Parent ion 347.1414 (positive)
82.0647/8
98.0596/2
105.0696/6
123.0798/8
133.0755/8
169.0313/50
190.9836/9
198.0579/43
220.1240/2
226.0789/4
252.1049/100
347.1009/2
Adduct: [M+H]+
Candidate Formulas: C15H20F2N2O5 (+0.3 ppm), C21H18F4 (-1.0 ppm), C18H22N2O3S (-2.9 ppm); 40 CHNOPSFCl formulas within 5 ppm
Formula: C18H22N2O3S
Rdbe: 9
Smiles: Cc1ccc(S(=O)(=O)N2CCCC(Oc3ccncc3)C2)c(C)c1
Instrument: Orbitrap ID-X
Collision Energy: NCE 30%
